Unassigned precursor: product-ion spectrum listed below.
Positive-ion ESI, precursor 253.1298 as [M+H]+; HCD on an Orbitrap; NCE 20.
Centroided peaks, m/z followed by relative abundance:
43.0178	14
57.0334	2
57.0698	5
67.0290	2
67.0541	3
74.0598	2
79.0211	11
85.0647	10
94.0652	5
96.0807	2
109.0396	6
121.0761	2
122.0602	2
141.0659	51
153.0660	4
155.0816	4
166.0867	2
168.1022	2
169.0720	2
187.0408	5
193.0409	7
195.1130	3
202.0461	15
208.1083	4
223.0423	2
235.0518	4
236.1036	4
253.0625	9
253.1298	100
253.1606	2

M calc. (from [M+H]+): 253.1298 - 1.0073 = 252.1225 Da
5 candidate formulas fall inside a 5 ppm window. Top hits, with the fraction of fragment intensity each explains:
C11H16N4O3 +1.1 ppm, 75%
C11H24O2S2 +3.0 ppm, 25%
C8H17FN4O4 -3.4 ppm, 23%
Peak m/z 236.1036 is consistent with C11H14N3O3+, a subformula of C11H16N4O3 but not of C11H24O2S2.
Consensus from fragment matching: C11H16N4O3 (+1.1 ppm error, RDBE 6).
Diagnostic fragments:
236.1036 C11H14N3O3+, loss of ammonia (H3N)
208.1083 C10H14N3O2+, loss of formamide (or NH3 + CO) (CH3NO)
85.0647 C5H9O+, loss of C6H8N4O2
67.0541 C5H7+, loss of C6H10N4O3
57.0698 C4H9+, loss of C7H8N4O3; butyl cation
43.0178 C2H3O+, loss of C9H14N4O2
Cleaved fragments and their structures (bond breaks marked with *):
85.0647 *CC1(C)COC1
Formula C11H16N4O3 - structure O1CC(C)(Cn2cc(C(=O)NC3COC3)nn2)C1.
